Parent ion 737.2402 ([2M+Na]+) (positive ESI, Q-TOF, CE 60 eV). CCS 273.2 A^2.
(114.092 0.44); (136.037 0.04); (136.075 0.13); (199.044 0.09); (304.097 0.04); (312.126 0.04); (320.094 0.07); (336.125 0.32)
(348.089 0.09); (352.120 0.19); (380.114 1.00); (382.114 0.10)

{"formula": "C16H23NO6S", "fragments": "380.114 C16H23NNaO6S+, 336.125 C15H23NNaO4S+, 114.092 C6H12NO+", "smiles": "COCC1(C(=O)O)CCCN1S(=O)(=O)c1ccc(OC)c(C)c1C"}
